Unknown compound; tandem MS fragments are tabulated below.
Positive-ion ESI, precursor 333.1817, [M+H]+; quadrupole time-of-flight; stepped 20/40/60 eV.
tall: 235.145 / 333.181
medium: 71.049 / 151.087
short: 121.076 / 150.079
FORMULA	C18H24N2O4
SMILES	CC(C)(C)C(=O)N1CCOc2ccc(NC(=O)C3CCCO3)cc21
